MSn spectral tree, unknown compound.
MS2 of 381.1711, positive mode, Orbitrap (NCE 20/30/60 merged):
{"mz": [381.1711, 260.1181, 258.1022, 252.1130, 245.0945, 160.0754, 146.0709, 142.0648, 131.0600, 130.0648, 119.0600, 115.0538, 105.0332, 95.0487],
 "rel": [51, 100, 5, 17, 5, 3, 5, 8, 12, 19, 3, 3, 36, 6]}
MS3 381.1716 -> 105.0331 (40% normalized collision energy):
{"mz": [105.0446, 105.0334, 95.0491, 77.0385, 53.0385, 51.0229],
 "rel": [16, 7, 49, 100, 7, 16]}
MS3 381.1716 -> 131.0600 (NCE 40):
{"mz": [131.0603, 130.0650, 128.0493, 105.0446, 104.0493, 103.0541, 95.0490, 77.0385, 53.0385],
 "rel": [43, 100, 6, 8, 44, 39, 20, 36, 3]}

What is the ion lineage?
C24H21N4O+ -(C17H16N4)-> C7H5O+
C24H21N4O+ -(C16H14N2O)-> C8H7N2+
ADDUCT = [M+H]+
FORMULA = C24H20N4O
SMILES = O=C(NC(Cc1c[nH]c2ccccc12)c1nc2ccccc2[nH]1)c1ccccc1
